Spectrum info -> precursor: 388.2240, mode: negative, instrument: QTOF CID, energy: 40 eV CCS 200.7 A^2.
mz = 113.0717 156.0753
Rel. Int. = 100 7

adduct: [M+HCOO]-
formula: C20H29N3O2
fragments: 113.0717 C5H9N2O-
smiles: O=C1CCN(C(=O)NCCc2ccc(C3CCCCC3)cc2)CCN1
